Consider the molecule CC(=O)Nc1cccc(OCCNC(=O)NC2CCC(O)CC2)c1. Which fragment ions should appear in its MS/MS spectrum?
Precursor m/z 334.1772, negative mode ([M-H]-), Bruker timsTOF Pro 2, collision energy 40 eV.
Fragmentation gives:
strong (>30%): 108.046 [C6H6NO-] 150.056 [C8H8NO2-]
medium (5-30%): 134.025 [C7H4NO2-]
weak (<5%): 67.019 [C4H3O-] 149.048 [C8H7NO2-] 193.099 [C10H13N2O2-] 219.077 [C11H11N2O3-]
CCS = 180.4
